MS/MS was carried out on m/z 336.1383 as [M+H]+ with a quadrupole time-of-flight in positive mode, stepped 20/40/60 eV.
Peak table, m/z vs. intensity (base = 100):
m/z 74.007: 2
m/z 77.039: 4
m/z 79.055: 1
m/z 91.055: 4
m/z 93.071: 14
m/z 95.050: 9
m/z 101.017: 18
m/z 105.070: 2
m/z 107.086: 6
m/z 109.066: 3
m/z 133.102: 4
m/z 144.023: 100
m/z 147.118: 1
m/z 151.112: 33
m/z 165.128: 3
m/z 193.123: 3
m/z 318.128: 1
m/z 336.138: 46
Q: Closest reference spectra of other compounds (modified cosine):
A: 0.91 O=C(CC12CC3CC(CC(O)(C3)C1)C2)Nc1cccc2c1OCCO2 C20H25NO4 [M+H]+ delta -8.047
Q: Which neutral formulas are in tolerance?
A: C24H17NO (0.0 ppm), C8H23ClFN7O2S (+1.1 ppm), C16H21N3O3S (+2.0 ppm); 59 CHNOPSFCl formulas within 10 ppm
Q: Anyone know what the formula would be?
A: C16H21N3O3S
Q: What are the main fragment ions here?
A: 151.112 C10H15O+, 144.023 C4H6N3OS+, 101.017 C3H5N2S+, 95.050 C6H7O+, 93.071 C7H9+
Q: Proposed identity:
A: 2-[2-(3-hydroxyadamantan-1-yl)acetamido]-1,3-thiazole-5-carboxamide
Q: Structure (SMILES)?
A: NC(=O)c1cnc(NC(=O)CC23CC4CC(CC(O)(C4)C2)C3)s1
